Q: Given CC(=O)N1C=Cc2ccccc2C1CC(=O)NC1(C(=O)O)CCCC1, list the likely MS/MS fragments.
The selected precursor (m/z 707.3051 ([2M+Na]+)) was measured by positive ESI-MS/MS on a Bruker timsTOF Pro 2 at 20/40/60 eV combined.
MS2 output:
(365.148 100)
(254.079 26)
(130.066 3)
(172.076 3)
(707.307 2)
CCS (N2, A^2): 266.1
